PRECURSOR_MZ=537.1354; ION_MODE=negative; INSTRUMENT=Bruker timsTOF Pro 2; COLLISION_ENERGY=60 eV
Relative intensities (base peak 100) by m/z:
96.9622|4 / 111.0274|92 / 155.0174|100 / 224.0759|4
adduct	[2M-H]-
neutral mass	269.0722
formula	C12H15NO4S
fragments	224.0759 C11H14NO2S-; 111.0274 C6H7S-
smiles	Cc1cc(C(=O)N2CCOCC2C(=O)O)c(C)s1
